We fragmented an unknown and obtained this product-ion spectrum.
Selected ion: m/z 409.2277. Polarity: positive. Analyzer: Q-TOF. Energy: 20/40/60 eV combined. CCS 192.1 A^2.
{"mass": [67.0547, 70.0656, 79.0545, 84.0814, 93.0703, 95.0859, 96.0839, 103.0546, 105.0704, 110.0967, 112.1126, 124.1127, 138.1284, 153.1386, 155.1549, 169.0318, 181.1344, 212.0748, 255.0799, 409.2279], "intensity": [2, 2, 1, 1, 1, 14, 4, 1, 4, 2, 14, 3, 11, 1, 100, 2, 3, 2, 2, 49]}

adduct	[M+H]+
neutral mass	408.2195
precursor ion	C20H33N4O3S+
fragments	155.1549 C9H19N2+, 138.1284 C9H16N+, 112.1126 C7H14N+, 105.0704 C8H9+, 95.0859 C7H11+
formula	C20H32N4O3S
rdbe	7
groups	tertiary amine, sulfonamide, urea, benzene ring, piperidine, pyrrolidine
smiles	CC(NC(=O)N1CCCC12CCN(C)CC2)c1cccc(S(=O)(=O)N(C)C)c1
